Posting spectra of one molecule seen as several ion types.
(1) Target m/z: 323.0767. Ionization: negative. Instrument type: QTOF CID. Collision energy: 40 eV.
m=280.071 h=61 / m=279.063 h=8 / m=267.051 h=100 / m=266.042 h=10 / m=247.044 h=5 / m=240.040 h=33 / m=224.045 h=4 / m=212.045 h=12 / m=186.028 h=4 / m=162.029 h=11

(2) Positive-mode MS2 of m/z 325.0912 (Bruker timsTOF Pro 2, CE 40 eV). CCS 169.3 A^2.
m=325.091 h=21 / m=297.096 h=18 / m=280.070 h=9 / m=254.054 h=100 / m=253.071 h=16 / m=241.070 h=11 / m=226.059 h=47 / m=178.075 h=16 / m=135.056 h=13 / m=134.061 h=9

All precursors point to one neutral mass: 324.0840 from 323.0767 as [M-H]-; 324.0839 from 325.0912 as [M+H]+.
Write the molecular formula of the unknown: C14H11F3N4O2
Assigned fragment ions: from the [M-H]- precursor, 280.071 C13H9F3N3O-; 279.063 C13H8F3N3O-; 267.051 C11H6F3N4O-; 247.044 C11H5F2N4O-; 162.029 C5H3F3N3-
SMILES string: CC1Oc2ccc(Nc3nccc(C(F)(F)F)n3)cc2NC1=O
Give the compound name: 2-methyl-6-{[4-(trifluoromethyl)pyrimidin-2-yl]amino}-3,4-dihydro-2H-1,4-benzoxazin-3-one
